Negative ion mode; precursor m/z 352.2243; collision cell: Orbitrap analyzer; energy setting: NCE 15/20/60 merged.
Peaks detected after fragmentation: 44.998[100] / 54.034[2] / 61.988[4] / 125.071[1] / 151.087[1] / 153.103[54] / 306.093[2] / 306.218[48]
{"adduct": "[M+HCOO]-", "neutral_mass": "307.2260", "precursor_ion": "C18H30N3O4-", "fragments": "306.218 C17H28N3O2-, 153.103 C8H13N2O-", "neutral_losses": "CH2O2 (formic acid from the adduct) to 306.218", "formula": "C17H29N3O2", "rdbe": "5", "groups": "amide, urea, pyrrolidine", "smiles": "CC(NC(=O)N1CCCC1C(=O)NC1CC1)C1CCCCC1"}
